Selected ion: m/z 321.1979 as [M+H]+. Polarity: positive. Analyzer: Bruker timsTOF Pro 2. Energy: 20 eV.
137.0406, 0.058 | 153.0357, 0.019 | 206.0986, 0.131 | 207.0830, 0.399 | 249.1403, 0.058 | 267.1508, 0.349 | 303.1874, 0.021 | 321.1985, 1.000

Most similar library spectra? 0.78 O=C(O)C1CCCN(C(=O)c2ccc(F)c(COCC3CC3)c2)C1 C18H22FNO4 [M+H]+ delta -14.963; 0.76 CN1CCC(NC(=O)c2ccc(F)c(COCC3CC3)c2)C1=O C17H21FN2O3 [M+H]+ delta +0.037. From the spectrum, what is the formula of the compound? C18H25FN2O2. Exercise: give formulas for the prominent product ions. 267.1508 C14H20FN2O2+, 207.0830 C12H12FO2+, 206.0986 C12H13FNO+. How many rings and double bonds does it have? 7. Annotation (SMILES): CNCC1CCN(C(=O)c2ccc(F)c(COCC3CC3)c2)C1.
